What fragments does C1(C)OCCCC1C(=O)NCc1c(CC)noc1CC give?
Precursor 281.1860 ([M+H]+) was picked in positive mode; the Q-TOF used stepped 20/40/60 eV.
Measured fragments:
80.050	3 "C5H6N+";
82.066	7 "C5H8N+";
99.081	21 "C6H11O+";
110.061	100 "C6H8NO+";
110.097	5 "C7H12N+";
126.092	98 "C7H12NO+";
127.076	58 "C7H11O2+";
138.092	59 "C8H12NO+";
144.102	10 "C7H14NO2+";
155.118	5 "C8H15N2O+";
156.102	8 "C8H14NO2+";
281.187	19 "C15H25N2O3+"
Collision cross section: 169.1
